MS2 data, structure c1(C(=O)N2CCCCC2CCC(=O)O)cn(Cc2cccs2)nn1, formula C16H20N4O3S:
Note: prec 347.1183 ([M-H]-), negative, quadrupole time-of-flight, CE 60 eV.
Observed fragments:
strong (>30%): 82.9962 [C4H3S-]
medium (5-30%): 106.9957 110.0970 [C7H12N-] 156.1024 [C8H14NO2-]
weak (<5%): 136.0220 136.0771 [C8H10NO-]
CCS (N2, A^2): 191.2
